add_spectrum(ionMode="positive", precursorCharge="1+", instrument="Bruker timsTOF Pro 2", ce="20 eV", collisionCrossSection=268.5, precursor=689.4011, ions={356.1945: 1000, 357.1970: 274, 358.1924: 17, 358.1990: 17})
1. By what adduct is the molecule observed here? [2M+Na]+
2. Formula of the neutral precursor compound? C18H27N3O3
3. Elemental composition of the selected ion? C36H54N6NaO6+
